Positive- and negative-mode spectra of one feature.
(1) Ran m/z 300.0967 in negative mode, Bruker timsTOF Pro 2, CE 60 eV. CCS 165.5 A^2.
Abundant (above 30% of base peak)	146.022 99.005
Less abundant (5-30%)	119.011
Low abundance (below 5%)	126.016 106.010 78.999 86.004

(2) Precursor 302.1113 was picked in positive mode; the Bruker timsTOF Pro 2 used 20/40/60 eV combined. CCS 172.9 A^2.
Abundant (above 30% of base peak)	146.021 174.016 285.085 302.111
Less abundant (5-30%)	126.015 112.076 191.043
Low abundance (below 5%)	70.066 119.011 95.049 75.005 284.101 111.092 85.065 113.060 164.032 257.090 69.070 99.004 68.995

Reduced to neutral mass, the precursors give 301.1040 from 300.0967 as [M-H]-, 301.1040 from 302.1113 as [M+H]+.
FORMULA: C13H14F3N3O2
FRAGMENTS: from the [M-H]- precursor, 146.022 C6H3F3N-; 126.016 C6H2F2N-; 106.010 C6HFN-
SMILES: CC1NC(=O)CCC1NC(=O)c1cncc(C(F)(F)F)c1
NAME: N-(2-methyl-6-oxopiperidin-3-yl)-5-(trifluoromethyl)pyridine-3-carboxamide
